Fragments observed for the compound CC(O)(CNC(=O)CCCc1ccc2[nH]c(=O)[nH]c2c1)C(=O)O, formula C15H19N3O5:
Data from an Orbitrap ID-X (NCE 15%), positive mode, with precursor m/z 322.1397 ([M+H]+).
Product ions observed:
203.0814 100 C11H11N2O2+
120.0652 83 C4H10NO3+
322.1395 21 C15H20N3O5+
74.0598 6 C3H8NO+
276.1344 3 C14H18N3O3+
